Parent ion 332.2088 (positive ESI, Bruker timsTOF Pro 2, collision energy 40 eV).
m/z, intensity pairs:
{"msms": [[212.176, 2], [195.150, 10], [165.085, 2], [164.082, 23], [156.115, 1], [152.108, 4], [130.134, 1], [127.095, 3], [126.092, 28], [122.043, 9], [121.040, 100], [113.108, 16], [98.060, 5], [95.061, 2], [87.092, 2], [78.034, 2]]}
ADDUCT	[M+H]+
FRAGMENTS	164.082 C8H10N3O+, 126.092 C7H12NO+, 121.040 C6H5N2O+
FORMULA	C17H25N5O2
RDBE	8
SMILES	O=C(NCCN1CCN(C(=O)C2CCC2)CC1)Nc1cccnc1
